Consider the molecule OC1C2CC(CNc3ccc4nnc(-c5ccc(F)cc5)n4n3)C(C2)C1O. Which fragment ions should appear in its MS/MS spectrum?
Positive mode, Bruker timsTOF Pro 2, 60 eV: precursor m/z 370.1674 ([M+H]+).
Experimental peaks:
67.054	0.135
77.039	0.622
79.054	0.430
81.044	0.139
81.070	0.157
91.055	0.348
93.045	0.285
93.070	0.197
95.086	0.130
105.070	0.146
122.040	0.425
137.051	0.225
186.060	0.097
201.070	0.121
214.073	0.137
215.073	1.000
229.076	0.088
230.084	0.741
242.084	0.404
370.166	0.220
CCS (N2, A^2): 183.6
